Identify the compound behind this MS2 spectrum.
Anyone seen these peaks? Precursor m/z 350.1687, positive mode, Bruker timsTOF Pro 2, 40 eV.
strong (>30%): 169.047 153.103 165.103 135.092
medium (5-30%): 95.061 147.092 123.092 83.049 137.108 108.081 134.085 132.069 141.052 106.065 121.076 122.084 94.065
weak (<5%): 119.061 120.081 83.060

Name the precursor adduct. [M+H]+. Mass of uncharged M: 349.1602. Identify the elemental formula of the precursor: C18H22F2N3O2+. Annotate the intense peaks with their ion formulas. 169.047 C9H7F2O+, 141.052 C8H7F2+, 137.108 C8H13N2+, 132.069 C8H8N2+, 123.092 C7H11N2+, 108.081 C7H10N+, 95.061 C5H7N2+, 83.049 C5H7O+. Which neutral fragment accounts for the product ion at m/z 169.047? C9H15N3O. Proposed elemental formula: C18H21F2N3O2. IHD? 9. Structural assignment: Cn1cc(C2OCCC2CNC(=O)c2ccc(C(C)(F)F)cc2)cn1.
